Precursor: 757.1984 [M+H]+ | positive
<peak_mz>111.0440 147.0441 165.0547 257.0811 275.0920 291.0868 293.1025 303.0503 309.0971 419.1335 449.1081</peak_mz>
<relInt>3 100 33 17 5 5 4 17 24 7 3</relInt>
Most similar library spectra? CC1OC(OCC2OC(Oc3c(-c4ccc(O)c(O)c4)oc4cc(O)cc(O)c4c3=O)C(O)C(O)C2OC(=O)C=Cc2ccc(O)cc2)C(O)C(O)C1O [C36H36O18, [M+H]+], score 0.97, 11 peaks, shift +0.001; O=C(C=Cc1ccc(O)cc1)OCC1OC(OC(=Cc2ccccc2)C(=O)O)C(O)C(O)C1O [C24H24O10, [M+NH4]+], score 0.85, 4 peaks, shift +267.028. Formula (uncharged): C36H36O18. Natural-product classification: Shikimates and Phenylpropanoids > Flavonoids. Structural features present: ester; phenol; alcohol; glycoside; benzene ring. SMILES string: c1(O)cc(O)c2c(=O)c(OC3OC(C)C(O)C(O)C3OC3OC(COC(=O)C=Cc4ccc(O)cc4)C(O)C(O)C3O)c(-c3ccc(O)c(O)c3)oc2c1. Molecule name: Quercetin 3-O-[2''-O-(6'''-O-p-coumaroyl)-b-D-glucopyranosyl]-a-L-rhamnopyranoside. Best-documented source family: Ginkgoaceae. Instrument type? Orbitrap ID-X. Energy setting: NCE 15.
